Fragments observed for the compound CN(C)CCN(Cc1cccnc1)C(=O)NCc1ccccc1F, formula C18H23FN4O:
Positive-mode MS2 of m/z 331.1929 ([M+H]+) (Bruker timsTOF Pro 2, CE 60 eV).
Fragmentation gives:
strong, >30%: 72.081 [C4H10N+] 92.050 [C6H6N+] 109.045 [C7H6F+]. medium, 5-30%: 83.029 106.065 [C7H8N+] 135.092 [C8H11N2+]. weak, <5%: 65.039 70.066 [C4H8N+] 94.065 [C6H8N+].
